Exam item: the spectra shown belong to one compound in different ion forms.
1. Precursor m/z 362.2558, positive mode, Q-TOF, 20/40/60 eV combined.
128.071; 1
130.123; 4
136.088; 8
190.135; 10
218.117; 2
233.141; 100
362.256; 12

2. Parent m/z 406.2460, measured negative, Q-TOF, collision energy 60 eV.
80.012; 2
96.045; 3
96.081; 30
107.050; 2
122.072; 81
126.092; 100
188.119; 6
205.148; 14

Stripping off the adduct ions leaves 361.2485 from 362.2558 as [M+H]+; 361.2478 from 406.2460 as [M+HCOO]-.
Formula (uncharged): C19H31N5O2. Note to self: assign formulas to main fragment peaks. from the [M+HCOO]- precursor, 205.148 C11H17N4-; 188.119 C11H14N3-; 126.092 C7H12NO-; 122.072 C6H8N3-; 96.081 C6H10N-. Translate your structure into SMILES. CCc1cc(N2CCC(NC(=O)N3CCCCC3CCO)CC2)ncn1.
